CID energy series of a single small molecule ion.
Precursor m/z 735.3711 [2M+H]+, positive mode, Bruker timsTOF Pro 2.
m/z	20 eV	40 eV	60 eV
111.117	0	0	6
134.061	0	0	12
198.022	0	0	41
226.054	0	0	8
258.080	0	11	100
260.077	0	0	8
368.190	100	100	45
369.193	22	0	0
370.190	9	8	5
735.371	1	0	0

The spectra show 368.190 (C19H30NO4S+) as the strongest signal at low energy, with 258.080 (C11H16NO4S+) taking its place at high energy.
1. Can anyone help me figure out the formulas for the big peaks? 368.190 C19H30NO4S+; 258.080 C11H16NO4S+; 198.022 C8H8NO3S+; 134.061 C8H8NO+
2. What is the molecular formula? C19H29NO4S
3. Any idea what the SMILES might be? COCCS(=O)(=O)c1ccc(C(=O)N(C)C2CCC(C)(C)CC2)cc1
